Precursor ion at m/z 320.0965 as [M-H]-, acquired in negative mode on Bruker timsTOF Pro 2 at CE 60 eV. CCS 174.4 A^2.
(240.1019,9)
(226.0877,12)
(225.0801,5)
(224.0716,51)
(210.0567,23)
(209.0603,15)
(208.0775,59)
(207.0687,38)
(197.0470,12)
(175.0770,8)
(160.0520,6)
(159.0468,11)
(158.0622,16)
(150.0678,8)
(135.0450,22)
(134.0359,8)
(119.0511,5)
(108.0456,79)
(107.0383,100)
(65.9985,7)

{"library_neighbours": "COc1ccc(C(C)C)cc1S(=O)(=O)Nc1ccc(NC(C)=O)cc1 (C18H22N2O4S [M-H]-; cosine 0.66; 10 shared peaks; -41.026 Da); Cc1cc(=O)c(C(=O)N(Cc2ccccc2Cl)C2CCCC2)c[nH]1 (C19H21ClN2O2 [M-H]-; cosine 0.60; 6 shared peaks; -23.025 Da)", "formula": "C16H19NO4S", "groups": "phenol, methoxy, aniline nitrogen, sulfonamide, benzene ring", "smiles": "c1(C(C)C)ccc(OC)c(S(=O)(=O)Nc2cccc(O)c2)c1"}
